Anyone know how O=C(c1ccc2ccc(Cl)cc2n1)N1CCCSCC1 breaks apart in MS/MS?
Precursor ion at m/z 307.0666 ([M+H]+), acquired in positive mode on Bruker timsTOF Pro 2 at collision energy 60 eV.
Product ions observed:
{"masses": [99.0238, 126.0347, 127.0425, 135.0004, 154.0409, 162.0109], "heights": [0.032, 0.143, 0.225, 0.052, 0.051, 1.000]}
